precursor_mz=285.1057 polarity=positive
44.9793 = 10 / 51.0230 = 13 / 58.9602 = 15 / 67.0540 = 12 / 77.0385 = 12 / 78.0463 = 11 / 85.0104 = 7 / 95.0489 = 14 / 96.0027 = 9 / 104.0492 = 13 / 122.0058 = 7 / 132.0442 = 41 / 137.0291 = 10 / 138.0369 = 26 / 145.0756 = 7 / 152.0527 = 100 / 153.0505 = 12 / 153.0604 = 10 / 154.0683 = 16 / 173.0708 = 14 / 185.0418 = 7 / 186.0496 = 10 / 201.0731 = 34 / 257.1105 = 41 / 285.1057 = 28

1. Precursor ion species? [M+H-H2O]+
2. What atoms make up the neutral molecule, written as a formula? C16H18N2O2S
3. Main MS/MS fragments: 257.1105 C15H17N2S+; 173.0708 C10H9N2O+; 154.0683 C8H12NS+; 152.0527 C8H10NS+; 138.0369 C7H8NS+; 132.0442 C8H6NO+; 104.0492 C7H6N+; 77.0385 C6H5+
4. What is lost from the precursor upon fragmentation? CO (carbon monoxide) to 257.1105
5. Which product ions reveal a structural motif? 77.0385 = phenyl
6. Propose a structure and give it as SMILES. CCc1ccc(C(C)=NNC(=O)C(O)c2ccccc2)s1
7. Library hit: N'-[1-(5-ethyl-2-thienyl)ethylidene]-2-hydroxy-2-phenylacetohydrazide
8. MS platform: Orbitrap ID-X, MSn scans merged into one pseudo-MS2
9. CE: merged NCE 20/30/40/60
